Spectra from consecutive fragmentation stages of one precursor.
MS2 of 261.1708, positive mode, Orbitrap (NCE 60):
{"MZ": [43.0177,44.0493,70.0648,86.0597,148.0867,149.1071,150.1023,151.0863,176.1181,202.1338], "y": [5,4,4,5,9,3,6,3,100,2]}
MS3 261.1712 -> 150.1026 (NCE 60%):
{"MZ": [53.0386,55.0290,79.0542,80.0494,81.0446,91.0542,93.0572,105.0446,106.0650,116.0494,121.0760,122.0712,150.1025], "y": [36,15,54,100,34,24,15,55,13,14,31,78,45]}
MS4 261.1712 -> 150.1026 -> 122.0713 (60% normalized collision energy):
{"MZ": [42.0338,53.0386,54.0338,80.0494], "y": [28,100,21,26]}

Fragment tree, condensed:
C14H21N4O+ -(C6H9NO)-> C8H12N3+ -(C2H4)-> C6H8N3+
ADDUCT	[M+H]+
FORMULA	C14H20N4O
SMILES	CC(=O)N1CCN(c2ncc3c(n2)CCCC3)CC1
